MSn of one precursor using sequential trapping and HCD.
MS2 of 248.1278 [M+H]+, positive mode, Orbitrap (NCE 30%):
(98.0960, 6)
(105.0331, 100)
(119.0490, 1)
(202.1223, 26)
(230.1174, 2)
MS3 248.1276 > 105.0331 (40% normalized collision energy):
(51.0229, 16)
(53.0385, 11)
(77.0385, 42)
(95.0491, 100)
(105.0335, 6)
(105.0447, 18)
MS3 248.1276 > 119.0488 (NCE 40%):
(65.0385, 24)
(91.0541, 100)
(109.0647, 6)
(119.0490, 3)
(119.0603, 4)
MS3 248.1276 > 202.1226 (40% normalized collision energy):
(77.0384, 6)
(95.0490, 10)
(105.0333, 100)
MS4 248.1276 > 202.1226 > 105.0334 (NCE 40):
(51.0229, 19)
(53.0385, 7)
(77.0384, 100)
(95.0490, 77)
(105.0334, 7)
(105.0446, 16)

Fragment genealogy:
C14H18NO3+ -(C7H13NO2)-> C7H5O+
C14H18NO3+ -(C6H11NO2)-> C8H7O+
C14H18NO3+ -(CH2O2)-> C13H16NO+ -(C6H11N)-> C7H5O+
Q: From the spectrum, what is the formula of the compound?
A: C14H17NO3
Q: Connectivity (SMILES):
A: CC1(C(=O)O)CCCN(C(=O)c2ccccc2)C1
